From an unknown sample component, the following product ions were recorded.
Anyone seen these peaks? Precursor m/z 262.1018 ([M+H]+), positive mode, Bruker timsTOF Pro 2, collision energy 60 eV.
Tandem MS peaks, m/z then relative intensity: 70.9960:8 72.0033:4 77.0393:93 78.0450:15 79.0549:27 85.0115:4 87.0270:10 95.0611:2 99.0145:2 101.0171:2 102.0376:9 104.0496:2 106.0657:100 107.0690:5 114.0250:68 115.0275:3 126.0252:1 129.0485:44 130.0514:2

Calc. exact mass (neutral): 261.0936
What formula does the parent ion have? C13H16N3OS+
Diagnostic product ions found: 77.0393 = phenyl
Suggest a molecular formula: C13H15N3OS
Q: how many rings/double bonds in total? 8
Functional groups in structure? amide, aniline nitrogen, benzene ring, thiazole
Suggested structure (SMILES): CCc1csc(NC(=O)CNc2ccccc2)n1
Assigned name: N-(4-ethyl-1,3-thiazol-2-yl)-2-(phenylamino)acetamide
